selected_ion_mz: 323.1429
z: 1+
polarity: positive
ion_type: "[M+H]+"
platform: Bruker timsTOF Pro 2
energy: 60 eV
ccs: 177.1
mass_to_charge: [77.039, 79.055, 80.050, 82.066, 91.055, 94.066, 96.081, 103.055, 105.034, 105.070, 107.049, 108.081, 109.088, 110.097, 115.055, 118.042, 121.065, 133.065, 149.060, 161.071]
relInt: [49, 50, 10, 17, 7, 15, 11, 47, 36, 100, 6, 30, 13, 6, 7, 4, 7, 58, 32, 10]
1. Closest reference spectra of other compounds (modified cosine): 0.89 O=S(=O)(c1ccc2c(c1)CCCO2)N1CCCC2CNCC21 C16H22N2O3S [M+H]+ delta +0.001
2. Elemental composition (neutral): C16H22N2O3S
3. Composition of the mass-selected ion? C16H23N2O3S+
4. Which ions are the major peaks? 133.065 C9H9O+; 108.081 C7H10N+; 105.070 C8H9+; 105.034 C7H5O+; 103.055 C8H7+; 82.066 C5H8N+; 79.055 C6H7+; 77.039 C6H5+
5. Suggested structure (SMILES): C1CCN(S(=O)(=O)c2ccc3c(c2)CCCO3)C12CCNC2
